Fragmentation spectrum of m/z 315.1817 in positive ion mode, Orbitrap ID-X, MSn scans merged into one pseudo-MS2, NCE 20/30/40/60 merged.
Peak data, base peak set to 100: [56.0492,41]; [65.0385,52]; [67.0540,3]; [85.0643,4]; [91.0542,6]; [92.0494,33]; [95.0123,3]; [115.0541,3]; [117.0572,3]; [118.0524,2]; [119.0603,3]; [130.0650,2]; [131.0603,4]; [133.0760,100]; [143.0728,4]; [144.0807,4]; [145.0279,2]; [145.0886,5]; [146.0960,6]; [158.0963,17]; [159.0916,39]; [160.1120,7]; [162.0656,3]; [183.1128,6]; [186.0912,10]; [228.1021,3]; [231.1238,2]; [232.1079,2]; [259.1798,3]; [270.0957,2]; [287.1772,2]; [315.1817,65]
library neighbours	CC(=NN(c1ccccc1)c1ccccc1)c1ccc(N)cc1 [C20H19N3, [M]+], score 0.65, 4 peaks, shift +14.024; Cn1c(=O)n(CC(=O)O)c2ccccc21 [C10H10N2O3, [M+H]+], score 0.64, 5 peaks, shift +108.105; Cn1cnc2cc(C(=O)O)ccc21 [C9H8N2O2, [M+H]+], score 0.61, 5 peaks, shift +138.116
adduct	[M+H]+
neutral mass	314.1743
formula	C17H22N4O2
smiles	Cc1nc2ccccc2n1C1CN(C(=O)NCC2CCCO2)C1
